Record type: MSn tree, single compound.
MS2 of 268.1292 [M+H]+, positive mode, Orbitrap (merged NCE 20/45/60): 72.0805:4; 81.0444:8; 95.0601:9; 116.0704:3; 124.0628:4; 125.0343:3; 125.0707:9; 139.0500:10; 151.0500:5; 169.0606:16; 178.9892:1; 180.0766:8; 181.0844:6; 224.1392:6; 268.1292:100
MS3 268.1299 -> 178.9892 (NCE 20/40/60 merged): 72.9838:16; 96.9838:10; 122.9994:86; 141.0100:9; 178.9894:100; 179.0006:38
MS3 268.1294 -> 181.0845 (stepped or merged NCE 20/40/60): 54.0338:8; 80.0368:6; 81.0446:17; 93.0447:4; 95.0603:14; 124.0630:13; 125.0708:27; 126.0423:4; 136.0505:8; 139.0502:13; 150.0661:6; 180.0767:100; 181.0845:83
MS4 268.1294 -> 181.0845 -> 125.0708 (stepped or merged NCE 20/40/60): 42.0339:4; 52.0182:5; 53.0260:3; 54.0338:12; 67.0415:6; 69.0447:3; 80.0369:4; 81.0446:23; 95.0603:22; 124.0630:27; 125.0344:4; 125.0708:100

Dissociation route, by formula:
C12H18N3O4+ -(C4H7O2)-> C8H11N3O2+ -(C2H2NO)-> C6H9N2O+
Suggest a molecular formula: C12H17N3O4
2D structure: C(C(=O)O)N(CCC)C(=O)c1cnc2n1CCOC2
